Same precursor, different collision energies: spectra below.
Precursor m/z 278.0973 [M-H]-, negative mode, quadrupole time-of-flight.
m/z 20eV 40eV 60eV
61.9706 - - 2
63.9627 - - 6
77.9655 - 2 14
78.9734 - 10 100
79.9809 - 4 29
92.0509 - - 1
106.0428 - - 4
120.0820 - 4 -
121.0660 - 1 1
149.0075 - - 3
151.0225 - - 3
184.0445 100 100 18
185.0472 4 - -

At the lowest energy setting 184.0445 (C8H10NO2S-) is the base peak; at the highest, 78.9734 (HNO2S-) is.
Which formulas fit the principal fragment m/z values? 184.0445 C8H10NO2S-, 79.9809 H2NO2S-, 78.9734 HNO2S-, 77.9655 NO2S-
Neutral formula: C13H17N3O2S
Structure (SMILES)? CCc1ccccc1S(=O)(=O)NC(C)c1cc[nH]n1
